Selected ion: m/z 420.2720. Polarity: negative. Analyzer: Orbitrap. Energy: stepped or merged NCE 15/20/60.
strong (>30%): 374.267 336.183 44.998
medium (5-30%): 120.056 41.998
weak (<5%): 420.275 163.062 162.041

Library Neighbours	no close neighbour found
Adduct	[M+HCOO]-
Candidate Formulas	C14H33F4N7 (+1.2 ppm), C19H33N7O (-2.3 ppm), C19H38FN3OS (+4.9 ppm); 8 CHNOPSFCl formulas within 5 ppm
Formula	C19H33N7O
Precursor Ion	C20H34N7O3-
Groups	tertiary amine, urea, piperidine, piperazine
Smiles	CC(C)N1CCN(C2CCN(C(=O)NC3CCc4ncnn4C3)CC2)CC1
